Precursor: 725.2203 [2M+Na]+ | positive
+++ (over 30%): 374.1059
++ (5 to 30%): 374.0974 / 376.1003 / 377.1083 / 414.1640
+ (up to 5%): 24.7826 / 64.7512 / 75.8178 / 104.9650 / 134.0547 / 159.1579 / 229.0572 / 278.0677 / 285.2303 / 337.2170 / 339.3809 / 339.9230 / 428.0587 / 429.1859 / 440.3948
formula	C17H19ClFN3O2
groups	amide, benzene ring, piperidine, pyrazole, aryl fluoride, aryl chloride
smiles	O=C(COc1ccc(F)c(Cl)c1)N1CCC(c2cnn(C)c2)CC1
instrument	Bruker timsTOF Pro 2
collision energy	60 eV
ccs	271.2
